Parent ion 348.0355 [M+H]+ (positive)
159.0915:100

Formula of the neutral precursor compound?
C15H14BrN3O2
Product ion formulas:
159.0915 C10H11N2+
Which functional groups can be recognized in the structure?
amide, benzene ring, furan, pyrazole, aryl bromide
Molecular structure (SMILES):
CCn1nc(CNC(=O)c2ccc(Br)o2)c2ccccc21
Exam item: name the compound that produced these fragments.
5-BROMO-N-[(1-ETHYL-1H-INDAZOL-3-YL)METHYL]FURAN-2-CARBOXAMIDE
MS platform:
Orbitrap ID-X
Which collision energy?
NCE 20
